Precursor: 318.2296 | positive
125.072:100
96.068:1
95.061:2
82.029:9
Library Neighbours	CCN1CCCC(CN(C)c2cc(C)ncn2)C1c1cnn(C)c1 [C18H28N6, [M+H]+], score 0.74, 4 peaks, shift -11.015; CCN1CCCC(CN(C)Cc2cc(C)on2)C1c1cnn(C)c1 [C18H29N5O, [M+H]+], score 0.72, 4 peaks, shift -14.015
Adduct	[M+H]+
Neutral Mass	317.2216
Formula	C17H27N5O
Fragments	125.072 C6H9N2O+, 82.029 C4H4NO+
Smiles	C1CC(CN(C)Cc2ccon2)C(c2cnn(C)c2)N(CC)C1
Instrument	Bruker timsTOF Pro 2
Collision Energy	40 eV
Ccs	172.8
